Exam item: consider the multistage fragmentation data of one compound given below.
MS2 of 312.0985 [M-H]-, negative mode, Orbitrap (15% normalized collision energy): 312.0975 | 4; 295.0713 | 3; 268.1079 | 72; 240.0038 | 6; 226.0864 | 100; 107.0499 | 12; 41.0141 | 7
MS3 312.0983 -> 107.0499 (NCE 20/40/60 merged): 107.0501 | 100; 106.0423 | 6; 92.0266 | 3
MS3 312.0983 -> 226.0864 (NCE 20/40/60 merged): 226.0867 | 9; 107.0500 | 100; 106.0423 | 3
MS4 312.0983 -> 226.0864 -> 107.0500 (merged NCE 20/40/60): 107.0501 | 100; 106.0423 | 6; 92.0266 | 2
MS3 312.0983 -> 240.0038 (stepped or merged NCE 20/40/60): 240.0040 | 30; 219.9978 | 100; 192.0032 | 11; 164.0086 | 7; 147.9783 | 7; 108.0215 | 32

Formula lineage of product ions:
C16H14N3O4- -(C9H7N3O3)-> C7H7O-
formula: C16H15N3O4
class: Depsides and depsidones
smiles: NC(N)=Nc1ccc(C(=O)Oc2ccc(CC(=O)O)cc2)cc1
